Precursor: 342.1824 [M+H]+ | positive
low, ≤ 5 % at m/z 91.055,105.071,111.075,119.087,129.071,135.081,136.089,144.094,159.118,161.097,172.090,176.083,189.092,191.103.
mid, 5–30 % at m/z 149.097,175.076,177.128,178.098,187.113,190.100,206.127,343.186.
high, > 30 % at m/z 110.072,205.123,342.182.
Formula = C19H23N3O3
Fragments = 205.123 C13H17O2+, 190.100 C10H12N3O+, 187.113 C13H15O+, 178.098 C9H12N3O+, 177.128 C12H17O+, 175.076 C11H11O2+, 149.097 C10H13O+, 110.072 C5H8N3+
Smiles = Cc1c(C)c2c(c(C)c1O)CCC(C)(C(=O)N1CCn3nccc31)O2
Instrument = Bruker timsTOF Pro 2
Collision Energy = stepped 20/40/60 eV
Ccs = 184.2
